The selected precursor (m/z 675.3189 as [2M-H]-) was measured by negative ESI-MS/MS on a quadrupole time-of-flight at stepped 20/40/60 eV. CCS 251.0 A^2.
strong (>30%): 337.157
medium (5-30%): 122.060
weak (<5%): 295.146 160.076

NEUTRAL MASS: 338.1630
FORMULA: C20H22N2O3
SMILES: CC(=O)N1CC(CCC(=O)Nc2cc(C)ccc2O)c2ccccc21
